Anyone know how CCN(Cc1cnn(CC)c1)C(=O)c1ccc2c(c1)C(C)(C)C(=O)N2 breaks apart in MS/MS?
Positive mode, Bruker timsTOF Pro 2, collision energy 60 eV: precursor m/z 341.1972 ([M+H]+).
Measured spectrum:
m/z 81.045 relInt 100 ann C4H5N2+
m/z 105.070 relInt 5
m/z 109.076 relInt 45 ann C6H9N2+
m/z 115.055 relInt 6 ann C9H7+
m/z 117.058 relInt 21 ann C8H7N+
m/z 130.065 relInt 3 ann C9H8N+
m/z 131.074 relInt 4 ann C9H9N+
m/z 132.081 relInt 13 ann C9H10N+
m/z 145.053 relInt 18
m/z 160.076 relInt 49 ann C10H10NO+
m/z 173.047 relInt 15
m/z 188.071 relInt 27 ann C11H10NO2+
CCS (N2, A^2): 189.3
